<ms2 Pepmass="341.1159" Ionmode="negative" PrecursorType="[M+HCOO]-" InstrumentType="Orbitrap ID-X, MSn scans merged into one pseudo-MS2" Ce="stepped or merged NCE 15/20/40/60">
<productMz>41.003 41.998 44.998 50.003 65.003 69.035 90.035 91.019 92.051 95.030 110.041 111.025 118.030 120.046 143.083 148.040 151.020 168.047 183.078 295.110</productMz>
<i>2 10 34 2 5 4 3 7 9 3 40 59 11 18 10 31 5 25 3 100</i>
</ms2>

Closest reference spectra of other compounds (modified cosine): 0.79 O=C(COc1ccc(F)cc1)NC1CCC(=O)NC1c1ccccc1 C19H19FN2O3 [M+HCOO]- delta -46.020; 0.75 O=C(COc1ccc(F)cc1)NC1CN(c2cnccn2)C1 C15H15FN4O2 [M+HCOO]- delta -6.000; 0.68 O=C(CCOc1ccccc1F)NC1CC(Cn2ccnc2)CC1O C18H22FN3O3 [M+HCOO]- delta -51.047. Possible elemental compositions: C14H23ClF2S (0.0 ppm), C15H21O4P (-0.2 ppm), C16H21ClO3 (-0.8 ppm), C14H17FN2O4 (+1.6 ppm), C12H19F3N2OS (+2.3 ppm); 16 CHNOPSFCl formulas within 5 ppm. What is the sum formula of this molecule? C14H17FN2O4. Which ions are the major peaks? 295.110 C14H16FN2O4-; 168.047 C8H7FNO2-; 148.040 C8H6NO2-; 143.083 C6H11N2O2-; 120.046 C7H6NO-; 118.030 C7H4NO-; 111.025 C6H4FO-; 41.998 CNO-. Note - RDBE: 7. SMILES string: NC(=O)C1(O)CCN(C(=O)COc2ccccc2F)CC1.
